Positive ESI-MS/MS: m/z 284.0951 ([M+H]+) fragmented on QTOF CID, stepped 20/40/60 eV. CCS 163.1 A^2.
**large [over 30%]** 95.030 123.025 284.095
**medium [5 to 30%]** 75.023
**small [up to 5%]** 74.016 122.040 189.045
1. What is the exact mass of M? 283.0869
2. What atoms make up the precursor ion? C14H11FN5O+
3. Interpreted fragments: 123.025 C7H4FO+, 95.030 C6H4F+, 75.023 C6H3+
4. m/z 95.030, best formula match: C6H4F+
5. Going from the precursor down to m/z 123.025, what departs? C7H7N5
6. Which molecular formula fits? C14H10FN5O
7. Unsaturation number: 12
8. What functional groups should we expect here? amide, benzene ring, pyrazole, pyrimidine, aryl fluoride
9. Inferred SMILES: O=C(Nc1cnn(-c2ncccn2)c1)c1ccc(F)cc1
10. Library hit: 4-fluoro-N-[1-(pyrimidin-2-yl)-1H-pyrazol-4-yl]benzamide
